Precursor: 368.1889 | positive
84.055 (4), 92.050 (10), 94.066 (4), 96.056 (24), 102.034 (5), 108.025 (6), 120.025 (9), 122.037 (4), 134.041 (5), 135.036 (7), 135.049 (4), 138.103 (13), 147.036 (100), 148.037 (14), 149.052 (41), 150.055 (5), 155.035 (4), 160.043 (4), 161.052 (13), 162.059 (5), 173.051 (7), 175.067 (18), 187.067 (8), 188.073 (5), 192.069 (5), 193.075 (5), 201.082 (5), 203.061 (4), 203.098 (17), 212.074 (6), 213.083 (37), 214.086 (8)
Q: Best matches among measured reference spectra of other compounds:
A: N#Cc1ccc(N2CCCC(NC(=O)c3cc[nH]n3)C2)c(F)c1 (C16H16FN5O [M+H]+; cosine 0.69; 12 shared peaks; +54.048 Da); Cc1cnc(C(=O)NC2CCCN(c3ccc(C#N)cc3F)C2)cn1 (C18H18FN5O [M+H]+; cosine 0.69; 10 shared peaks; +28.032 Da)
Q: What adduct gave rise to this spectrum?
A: [M+H]+
Q: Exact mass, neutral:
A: 367.1808
Q: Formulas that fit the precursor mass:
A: C20H22FN5O (+2.1 ppm), C12H23F6N5O (+2.6 ppm), C14H24F3N5O3 (-4.1 ppm); 48 CHNOPSFCl formulas within 10 ppm
Q: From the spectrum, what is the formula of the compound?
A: C20H22FN5O
Q: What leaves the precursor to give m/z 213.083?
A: C7H13N3O
Q: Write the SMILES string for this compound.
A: CC1CC1c1cc(NC(=O)C2CCN(c3ccc(C#N)cc3F)CC2)[nH]n1
Q: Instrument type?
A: Bruker timsTOF Pro 2
Q: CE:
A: 60 eV
Q: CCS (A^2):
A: 195.9
